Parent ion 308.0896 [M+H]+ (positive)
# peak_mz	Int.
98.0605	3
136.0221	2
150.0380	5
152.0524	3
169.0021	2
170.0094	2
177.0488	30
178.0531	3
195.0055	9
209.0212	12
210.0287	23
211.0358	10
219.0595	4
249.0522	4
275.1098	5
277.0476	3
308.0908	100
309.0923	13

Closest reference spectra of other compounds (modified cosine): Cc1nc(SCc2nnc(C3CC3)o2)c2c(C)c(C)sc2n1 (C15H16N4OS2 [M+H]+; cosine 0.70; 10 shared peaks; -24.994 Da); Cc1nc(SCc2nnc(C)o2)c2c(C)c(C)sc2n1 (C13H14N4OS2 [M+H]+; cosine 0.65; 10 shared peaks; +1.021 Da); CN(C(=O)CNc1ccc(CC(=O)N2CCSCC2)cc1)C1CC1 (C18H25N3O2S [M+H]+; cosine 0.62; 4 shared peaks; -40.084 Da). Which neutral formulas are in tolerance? C14H17N3OS2 (+3.3 ppm), C9H9F4N7O (+6.0 ppm), C22H10FN (+8.5 ppm); 58 CHNOPSFCl formulas within 10 ppm. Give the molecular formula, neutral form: C14H17N3OS2. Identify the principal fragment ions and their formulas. 249.0522 C12H13N2S2+, 210.0287 C9H10N2S2+, 209.0212 C9H9N2S2+, 195.0055 C8H7N2S2+, 177.0488 C9H9N2S+. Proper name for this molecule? 1-methyl-3-({2,5,6-trimethylthieno[2,3-d]pyrimidin-4-yl}sulfanyl)pyrrolidin-2-one. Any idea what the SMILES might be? C1CN(C)C(=O)C1Sc1nc(C)nc2sc(C)c(C)c12. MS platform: Bruker timsTOF Pro 2. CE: stepped 20/40/60 eV.
